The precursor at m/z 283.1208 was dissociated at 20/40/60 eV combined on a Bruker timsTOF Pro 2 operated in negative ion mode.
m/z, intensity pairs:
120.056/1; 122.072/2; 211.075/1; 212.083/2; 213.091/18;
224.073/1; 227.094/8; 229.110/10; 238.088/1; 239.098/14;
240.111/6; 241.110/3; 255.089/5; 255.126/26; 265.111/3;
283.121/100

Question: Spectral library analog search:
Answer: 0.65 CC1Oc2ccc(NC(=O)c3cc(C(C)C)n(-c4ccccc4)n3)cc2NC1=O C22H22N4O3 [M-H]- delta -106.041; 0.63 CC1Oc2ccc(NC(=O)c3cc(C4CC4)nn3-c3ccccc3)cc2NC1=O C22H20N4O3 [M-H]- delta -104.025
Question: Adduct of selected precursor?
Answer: [M-H]-
Question: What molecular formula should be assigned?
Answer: C15H16N4O2
Question: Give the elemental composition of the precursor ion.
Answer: C15H15N4O2-
Question: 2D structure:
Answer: CCc1cc(Nc2ccc3c(c2)NC(=O)C(C)O3)ncn1
